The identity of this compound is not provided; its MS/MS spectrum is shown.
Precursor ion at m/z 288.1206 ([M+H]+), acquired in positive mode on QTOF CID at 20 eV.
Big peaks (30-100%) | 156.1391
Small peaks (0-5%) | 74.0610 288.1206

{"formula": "C12H21N3OS2", "smiles": "CSc1nnc(CN(CCO)C2CCCCC2)s1", "name": "2-[cyclohexyl({[5-(methylsulfanyl)-1,3,4-thiadiazol-2-yl]methyl})amino]ethan-1-ol"}
